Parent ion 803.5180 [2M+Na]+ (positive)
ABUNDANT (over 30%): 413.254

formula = C21H34N4O3
instrument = Bruker timsTOF Pro 2
collision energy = 60 eV
ccs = 270.8
